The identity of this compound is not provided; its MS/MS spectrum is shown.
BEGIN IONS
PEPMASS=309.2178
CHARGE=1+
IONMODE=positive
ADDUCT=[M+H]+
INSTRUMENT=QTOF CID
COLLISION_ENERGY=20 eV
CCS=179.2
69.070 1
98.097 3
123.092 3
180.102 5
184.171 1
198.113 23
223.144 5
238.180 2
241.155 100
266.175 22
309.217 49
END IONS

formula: C17H28N2O3
smiles: CN1CC(C(=O)N2CCC(COC3CCCC3)CC2)CC1=O
name: 4-{4-[(cyclopentyloxy)methyl]piperidine-1-carbonyl}-1-methylpyrrolidin-2-one
